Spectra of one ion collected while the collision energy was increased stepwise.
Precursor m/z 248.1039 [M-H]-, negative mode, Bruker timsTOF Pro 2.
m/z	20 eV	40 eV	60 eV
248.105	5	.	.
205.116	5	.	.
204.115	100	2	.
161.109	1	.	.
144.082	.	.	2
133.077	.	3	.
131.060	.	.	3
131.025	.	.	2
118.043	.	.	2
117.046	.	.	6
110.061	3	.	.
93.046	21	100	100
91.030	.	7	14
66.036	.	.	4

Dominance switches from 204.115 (C11H14N3O-) to 93.046 (C5H5N2-) across the collision energy range.
{"formula": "C12H15N3O3", "name": "6-[(2-methyl-6-oxopiperidin-3-yl)amino]pyridine-2-carboxylic acid", "smiles": "O=C(O)c1cccc(NC2CCC(=O)NC2C)n1"}
